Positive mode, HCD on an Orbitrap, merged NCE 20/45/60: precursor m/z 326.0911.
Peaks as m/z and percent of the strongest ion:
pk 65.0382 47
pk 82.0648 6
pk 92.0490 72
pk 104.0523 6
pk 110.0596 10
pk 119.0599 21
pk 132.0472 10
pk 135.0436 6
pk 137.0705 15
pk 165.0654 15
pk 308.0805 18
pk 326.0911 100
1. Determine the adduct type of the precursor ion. [M+H]+
2. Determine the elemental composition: C15H11F4N3O
3. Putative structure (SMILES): O=C(Nc1ccc(F)c(C(F)(F)F)c1)c1cc(C2CC2)ncn1
4. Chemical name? 6-Cyclopropyl-N-[4-fluoro-3-(trifluoromethyl)phenyl]pyrimidine-4-carboxamide
